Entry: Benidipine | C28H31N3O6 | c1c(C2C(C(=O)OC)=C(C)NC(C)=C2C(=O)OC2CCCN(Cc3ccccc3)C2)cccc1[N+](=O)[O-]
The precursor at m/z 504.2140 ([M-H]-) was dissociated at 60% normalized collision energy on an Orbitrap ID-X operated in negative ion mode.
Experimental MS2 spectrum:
0-5%: m/z 163.0637 [C9H9NO2-], 190.0502 [C10H8NO3-], 237.0658 [C14H9N2O2-], 265.0736, 268.0592
5-30%: m/z 82.0056, 95.0134 [C5H3O2-], 108.0212, 149.0477 [C8H7NO2-], 150.0556 [C8H8NO2-], 164.0712 [C9H10NO2-], 224.0709 [C14H10NO2-], 239.0455 [C13H7N2O3-]
30-100%: m/z 45.9930 [NO2-], 92.0263, 122.0243 [C6H4NO2-]
